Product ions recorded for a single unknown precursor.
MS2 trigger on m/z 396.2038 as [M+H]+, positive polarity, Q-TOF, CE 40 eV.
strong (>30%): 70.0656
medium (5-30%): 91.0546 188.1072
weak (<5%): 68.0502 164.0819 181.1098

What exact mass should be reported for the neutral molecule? 395.1957. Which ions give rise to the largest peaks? 188.1072 C12H14NO+; 181.1098 C8H13N4O+; 164.0819 C8H10N3O+; 91.0546 C7H7+; 70.0656 C4H8N+. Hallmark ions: 91.0546 = benzyl/tropylium, 70.0656 = pyrrolinium (proline/pyrrolidine immonium). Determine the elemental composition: C21H25N5O3. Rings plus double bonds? 12. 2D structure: N1(c2cnn(C)c2)CCC(NC(=O)C2CCCN2C(=O)Cc2ccccc2)C1=O.
